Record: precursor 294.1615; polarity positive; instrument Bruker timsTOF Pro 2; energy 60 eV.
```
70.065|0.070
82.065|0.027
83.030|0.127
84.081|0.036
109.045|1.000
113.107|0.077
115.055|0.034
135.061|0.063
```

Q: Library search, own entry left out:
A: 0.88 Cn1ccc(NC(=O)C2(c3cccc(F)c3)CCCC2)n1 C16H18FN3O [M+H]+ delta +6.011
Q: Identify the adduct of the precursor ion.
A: [M+H]+
Q: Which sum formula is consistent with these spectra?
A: C15H20FN3O2
Q: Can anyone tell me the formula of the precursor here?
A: C15H21FN3O2+
Q: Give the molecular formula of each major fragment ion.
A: 113.107 C6H13N2+; 109.045 C7H6F+; 84.081 C5H10N+; 70.065 C4H8N+
Q: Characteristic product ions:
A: 109.045 = fluorobenzyl
Q: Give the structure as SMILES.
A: NC(=O)CN1CCCN(C(=O)Cc2ccc(F)cc2)CC1
